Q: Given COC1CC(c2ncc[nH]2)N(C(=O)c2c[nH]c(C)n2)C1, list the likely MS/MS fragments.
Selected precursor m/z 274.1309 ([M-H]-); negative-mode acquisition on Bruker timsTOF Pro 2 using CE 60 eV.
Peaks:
mzs: [107.062,81.046,117.045,105.047,108.058,132.054,134.071]
intensities: [1.00,0.21,0.21,0.04,0.03,0.03,0.03]
label: ["C6H7N2-","C4H5N2-","C7H5N2-","C6H5N2-","C5H6N3-",null,"C7H8N3-"]
Collision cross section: 163.5
